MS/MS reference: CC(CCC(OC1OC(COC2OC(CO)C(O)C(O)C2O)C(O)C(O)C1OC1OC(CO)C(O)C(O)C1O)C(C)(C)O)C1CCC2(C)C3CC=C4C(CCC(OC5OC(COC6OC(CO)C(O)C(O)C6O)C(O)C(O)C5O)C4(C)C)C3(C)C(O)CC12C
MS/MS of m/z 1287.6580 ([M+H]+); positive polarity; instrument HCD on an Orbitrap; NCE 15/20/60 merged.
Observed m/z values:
**DOMINANT [over 30%]** 145.0497 [C6H9O4+] 325.1137 [C12H21O10+] 85.0282 [C4H5O2+] 163.0602 [C6H11O5+]
